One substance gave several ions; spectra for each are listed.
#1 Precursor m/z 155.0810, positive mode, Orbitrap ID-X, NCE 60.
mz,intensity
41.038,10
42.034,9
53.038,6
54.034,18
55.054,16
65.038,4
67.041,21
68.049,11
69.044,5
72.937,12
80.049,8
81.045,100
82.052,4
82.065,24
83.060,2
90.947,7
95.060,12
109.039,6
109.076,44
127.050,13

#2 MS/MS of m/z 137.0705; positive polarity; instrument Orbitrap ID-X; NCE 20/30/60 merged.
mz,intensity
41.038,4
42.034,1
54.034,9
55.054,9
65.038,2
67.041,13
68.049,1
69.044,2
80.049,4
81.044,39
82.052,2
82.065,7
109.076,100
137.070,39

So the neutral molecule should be 154.0737 from 155.0810 as [M+H]+, 154.0738 from 137.0705 as [M+H-H2O]+.
Which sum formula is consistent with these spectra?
C7H10N2O2
Key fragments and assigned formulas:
from the [M+H]+ precursor, 109.076 C6H9N2+, 95.060 C5H7N2+, 81.045 C4H5N2+, 55.054 C4H7+, 41.038 C3H5+
Structure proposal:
CC(Cc1cnc[nH]1)C(=O)O
Record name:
3-(1H-imidazol-4-yl)-2-methylpropanoic acid
